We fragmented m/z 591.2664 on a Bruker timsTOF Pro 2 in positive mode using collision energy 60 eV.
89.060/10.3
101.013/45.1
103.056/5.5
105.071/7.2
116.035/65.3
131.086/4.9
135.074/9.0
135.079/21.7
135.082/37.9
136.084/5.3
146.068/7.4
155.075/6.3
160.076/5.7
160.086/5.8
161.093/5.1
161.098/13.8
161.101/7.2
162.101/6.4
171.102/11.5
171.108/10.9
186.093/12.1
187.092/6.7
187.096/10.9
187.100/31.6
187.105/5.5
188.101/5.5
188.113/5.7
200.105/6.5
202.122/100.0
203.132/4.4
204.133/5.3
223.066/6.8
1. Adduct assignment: [2M+Na]+
2. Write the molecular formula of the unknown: C14H16N6O
3. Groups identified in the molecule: methoxy; benzene ring
4. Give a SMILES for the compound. COc1ccc(C)cc1CN(C)c1ccc2nnnn2n1
5. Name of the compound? N-[(2-methoxy-5-methylphenyl)methyl]-N-methyl-[1,2,3,4]tetrazolo[1,5-b]pyridazin-6-amine
